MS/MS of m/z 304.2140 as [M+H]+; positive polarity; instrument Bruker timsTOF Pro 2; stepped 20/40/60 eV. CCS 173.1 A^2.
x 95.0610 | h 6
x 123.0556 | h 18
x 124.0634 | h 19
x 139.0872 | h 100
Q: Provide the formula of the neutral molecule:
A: C16H25N5O
Q: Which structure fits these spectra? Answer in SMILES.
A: COc1c(CN2CCCC(n3cc(C)cn3)C2)c(C)nn1C
